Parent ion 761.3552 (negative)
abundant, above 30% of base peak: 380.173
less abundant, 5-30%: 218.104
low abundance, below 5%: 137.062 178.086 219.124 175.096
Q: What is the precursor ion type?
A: [2M-H]-
Q: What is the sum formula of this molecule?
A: C20H23N5O3
Q: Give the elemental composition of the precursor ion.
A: C40H45N10O6-
Q: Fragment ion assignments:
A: 380.173 C20H22N5O3-
Q: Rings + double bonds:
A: 12
Q: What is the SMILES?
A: COc1ccc2c(c1)OCC(NC(=O)c1cc(-c3c(C)nn(C)c3C)n[nH]1)C2
Q: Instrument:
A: Bruker timsTOF Pro 2
Q: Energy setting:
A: stepped 20/40/60 eV
Q: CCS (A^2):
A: 275.3
